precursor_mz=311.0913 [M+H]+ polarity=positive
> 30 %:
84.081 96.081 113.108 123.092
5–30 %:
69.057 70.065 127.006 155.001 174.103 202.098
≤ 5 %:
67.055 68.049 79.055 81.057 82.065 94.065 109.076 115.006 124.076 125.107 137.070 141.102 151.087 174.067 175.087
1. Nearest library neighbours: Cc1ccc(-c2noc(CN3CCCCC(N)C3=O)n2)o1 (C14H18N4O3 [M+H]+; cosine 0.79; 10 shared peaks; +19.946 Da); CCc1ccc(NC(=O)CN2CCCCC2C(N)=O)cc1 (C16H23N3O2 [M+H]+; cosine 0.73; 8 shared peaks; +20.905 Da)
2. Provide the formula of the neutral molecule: C13H15ClN4O3
3. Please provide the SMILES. NC1CCCCN(Cc2nc(-c3ccc(Cl)o3)no2)C1=O
4. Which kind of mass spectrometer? Bruker timsTOF Pro 2
5. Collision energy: 40 eV
6. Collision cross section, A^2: 176.0
